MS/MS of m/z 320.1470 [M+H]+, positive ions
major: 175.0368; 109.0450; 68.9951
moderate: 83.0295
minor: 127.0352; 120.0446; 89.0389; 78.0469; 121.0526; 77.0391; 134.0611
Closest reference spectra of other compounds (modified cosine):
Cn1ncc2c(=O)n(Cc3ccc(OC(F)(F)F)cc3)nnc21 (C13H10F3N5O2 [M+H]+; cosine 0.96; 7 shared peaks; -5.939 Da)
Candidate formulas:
C15H20F3NO3 (+0.6 ppm), C8H20F3N7OS (-1.5 ppm), C8H17F4N7O2 (+5.4 ppm), C13H17F4N5 (-7.2 ppm); 38 CHNOPSFCl formulas within 10 ppm
What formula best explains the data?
C15H20F3NO3
MS2 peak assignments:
175.0368 C8H6F3O+, 127.0352 C7H5F2+, 68.9951 CF3+
Suggested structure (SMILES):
CN(Cc1ccc(OC(F)(F)F)cc1)CC1(O)CCOCC1
Which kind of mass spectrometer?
Bruker timsTOF Pro 2
Energy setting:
60 eV
CCS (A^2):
171.5
